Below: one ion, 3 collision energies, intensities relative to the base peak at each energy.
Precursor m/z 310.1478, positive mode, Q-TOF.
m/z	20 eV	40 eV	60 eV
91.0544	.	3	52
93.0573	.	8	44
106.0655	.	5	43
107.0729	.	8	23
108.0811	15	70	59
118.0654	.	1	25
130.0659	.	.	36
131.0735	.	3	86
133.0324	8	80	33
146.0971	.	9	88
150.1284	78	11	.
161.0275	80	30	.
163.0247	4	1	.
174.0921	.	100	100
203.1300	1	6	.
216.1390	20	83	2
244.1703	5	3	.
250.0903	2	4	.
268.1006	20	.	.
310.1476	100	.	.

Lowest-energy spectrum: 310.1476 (C16H24NO3S+) on top. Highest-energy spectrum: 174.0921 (C11H12NO+) on top.
Question: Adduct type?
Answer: [M+H]+
Question: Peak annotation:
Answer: 268.1006 C13H18NO3S+; 216.1390 C14H18NO+; 174.0921 C11H12NO+; 161.0275 C6H9O3S+; 150.1284 C10H16N+; 146.0971 C10H12N+; 133.0324 C5H9O2S+; 131.0735 C9H9N+
Question: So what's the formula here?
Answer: C16H23NO3S
Question: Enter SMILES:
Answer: Cc1ccc(N(C(=O)CC2CCS(=O)(=O)C2)C(C)C)cc1
